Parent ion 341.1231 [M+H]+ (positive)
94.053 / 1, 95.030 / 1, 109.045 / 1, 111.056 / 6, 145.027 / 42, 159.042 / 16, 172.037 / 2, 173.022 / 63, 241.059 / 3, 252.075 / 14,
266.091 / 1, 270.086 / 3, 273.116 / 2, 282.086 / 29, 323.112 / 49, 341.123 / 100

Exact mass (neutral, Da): 340.1147
Neutral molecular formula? C15H15F3N4O2
Which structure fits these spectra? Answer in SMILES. FC(F)(F)c1ccc(C(=O)Nc2cc(C)n(CC(=O)NC)n2)cc1
MS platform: Bruker timsTOF Pro 2
Energy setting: 20/40/60 eV combined
Collision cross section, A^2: 181.4
